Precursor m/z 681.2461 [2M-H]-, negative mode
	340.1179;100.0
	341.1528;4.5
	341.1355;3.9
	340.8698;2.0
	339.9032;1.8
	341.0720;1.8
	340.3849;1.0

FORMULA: C19H19NO5
FRAGMENTS: 340.1179 C19H18NO5-
INSTRUMENT: Bruker timsTOF Pro 2
COLLISION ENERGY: 20 eV
CCS: 263.6
